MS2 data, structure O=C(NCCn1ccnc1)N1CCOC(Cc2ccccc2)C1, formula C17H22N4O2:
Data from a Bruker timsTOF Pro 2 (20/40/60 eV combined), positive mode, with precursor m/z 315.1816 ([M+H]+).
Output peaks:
- [91.0553, 10%] C7H7+
- [113.0718, 6%] C5H9N2O+
- [115.0552, 3%] C9H7+
- [117.0707, 9%] C9H9+
- [247.1456, 100%] C14H19N2O2+
- [315.1824, 5%] C17H23N4O2+
Ion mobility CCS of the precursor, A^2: 171.4
